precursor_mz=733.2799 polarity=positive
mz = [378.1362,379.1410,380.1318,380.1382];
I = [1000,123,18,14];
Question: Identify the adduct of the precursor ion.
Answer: [2M+Na]+
Question: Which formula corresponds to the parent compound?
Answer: C17H23ClFN3O2
Question: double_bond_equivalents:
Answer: 7
Question: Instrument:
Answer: Bruker timsTOF Pro 2
Question: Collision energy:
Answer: stepped 20/40/60 eV
Question: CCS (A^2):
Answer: 266.5
